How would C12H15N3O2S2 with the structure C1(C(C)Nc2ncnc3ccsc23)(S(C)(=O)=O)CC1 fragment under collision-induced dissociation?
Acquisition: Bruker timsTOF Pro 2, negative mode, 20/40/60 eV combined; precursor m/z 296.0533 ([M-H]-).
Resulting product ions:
296.0539 = 100 (C12H14N3O2S2-) / 176.0285 = 56 (C8H6N3S-) / 149.0184 = 13 (C7H5N2S-) / 119.0176 = 36 (C4H7O2S-) / 78.9869 = 52 (CH3O2S-) / 63.9631 = 14 (O2S-)
